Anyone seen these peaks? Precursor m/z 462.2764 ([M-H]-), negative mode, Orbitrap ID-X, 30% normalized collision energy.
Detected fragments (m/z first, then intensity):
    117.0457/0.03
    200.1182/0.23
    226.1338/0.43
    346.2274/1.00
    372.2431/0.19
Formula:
C28H37N3O3
Does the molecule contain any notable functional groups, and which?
carboxylic acid; tertiary amine; benzene ring; piperidine; imidazole
Structure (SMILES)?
CCOCCn1c(C2CCN(CCc3ccc(C(C)(C)C(=O)O)cc3)CC2)nc2ccccc21
Record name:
Bilastine
